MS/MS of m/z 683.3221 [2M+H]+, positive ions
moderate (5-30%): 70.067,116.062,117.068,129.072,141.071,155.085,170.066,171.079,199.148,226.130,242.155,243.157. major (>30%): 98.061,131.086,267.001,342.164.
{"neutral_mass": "341.1562", "formula": "C19H23N3OS", "diagnostic_ions": "70.067 = pyrrolinium (proline/pyrrolidine immonium)", "groups": "amide, benzene ring, pyrrolidine", "smiles": "Cc1nnsc1C(=O)N1CCCC1CC1CCCc2ccccc21", "instrument": "Bruker timsTOF Pro 2", "collision_energy": "60 eV", "ccs": "266.2"}
